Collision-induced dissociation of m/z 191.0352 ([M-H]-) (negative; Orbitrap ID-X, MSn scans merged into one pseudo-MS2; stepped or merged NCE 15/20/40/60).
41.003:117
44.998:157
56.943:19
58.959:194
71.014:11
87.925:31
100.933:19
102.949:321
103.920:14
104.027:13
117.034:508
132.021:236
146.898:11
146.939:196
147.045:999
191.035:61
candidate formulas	C10H8O4 (+1.1 ppm), C8H10F2OS (+2.3 ppm), C7H9FO5 (-4.8 ppm)
formula	C10H8O4
smiles	COc1c(C(=O)O)oc2ccccc12
